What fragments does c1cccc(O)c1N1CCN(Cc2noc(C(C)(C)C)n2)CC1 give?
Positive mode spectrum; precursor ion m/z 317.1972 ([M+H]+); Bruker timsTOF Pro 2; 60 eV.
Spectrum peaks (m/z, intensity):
ms2 = [(176.0955, 0.31, "C10H12N2O+"), (161.0724, 0.11, "C9H9N2O+"), (148.0765, 0.22, "C9H10NO+"), (134.0615, 0.09, "C8H8NO+"), (120.0451, 1.00, "C7H6NO+"), (119.0376, 0.12), (106.0663, 0.12, "C7H8N+"), (93.0343, 0.16, "C6H5O+")]
CCS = 183.6
